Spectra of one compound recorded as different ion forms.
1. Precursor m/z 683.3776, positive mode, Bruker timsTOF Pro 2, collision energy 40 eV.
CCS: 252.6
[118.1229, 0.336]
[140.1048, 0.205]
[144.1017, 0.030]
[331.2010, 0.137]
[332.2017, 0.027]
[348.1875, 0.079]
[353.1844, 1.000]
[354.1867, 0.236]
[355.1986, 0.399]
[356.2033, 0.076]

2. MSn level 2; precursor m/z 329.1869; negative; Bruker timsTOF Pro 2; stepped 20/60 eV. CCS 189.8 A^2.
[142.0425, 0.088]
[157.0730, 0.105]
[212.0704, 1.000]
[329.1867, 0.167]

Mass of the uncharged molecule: 330.1942 from 683.3776 as [2M+Na]+, 330.1942 from 329.1869 as [M-H]-.
formula	C19H26N2O3
fragments	from the [2M+Na]+ precursor, 353.1844 C19H26N2NaO3+, 144.1017 C7H14NO2+, 140.1048 C6H15NNaO+, 118.1229 C6H16NO+
smiles	COc1ccc2cc(CNC(=O)N(CC(C)O)C(C)C)ccc2c1
